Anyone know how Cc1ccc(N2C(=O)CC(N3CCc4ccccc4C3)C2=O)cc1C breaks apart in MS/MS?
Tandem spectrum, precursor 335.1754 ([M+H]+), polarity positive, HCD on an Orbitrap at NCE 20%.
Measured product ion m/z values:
strong (over 30%) | 335.175
medium (5 to 30%) | 307.181
weak (up to 5%) | 231.113; 160.112; 105.069
